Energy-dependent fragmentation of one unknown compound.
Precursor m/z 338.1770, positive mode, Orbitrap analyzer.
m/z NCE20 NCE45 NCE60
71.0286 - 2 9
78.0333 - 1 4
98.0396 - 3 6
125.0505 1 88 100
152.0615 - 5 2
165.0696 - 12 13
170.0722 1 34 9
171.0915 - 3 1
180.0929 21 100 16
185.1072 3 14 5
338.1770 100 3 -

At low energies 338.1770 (C19H21FN5+) dominates the spectrum; 125.0505 (C6H6FN2+) does so at high energies.
Question: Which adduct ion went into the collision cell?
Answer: [M+H]+
Question: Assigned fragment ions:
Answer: 185.1072 C12H13N2+; 180.0929 C9H11FN3+; 170.0722 C10H8N3+; 125.0505 C6H6FN2+
Question: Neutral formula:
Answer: C19H20FN5
Question: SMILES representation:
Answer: CCc1ncnc(N2CC(n3c(C4CC4)nc4ccccc43)C2)c1F
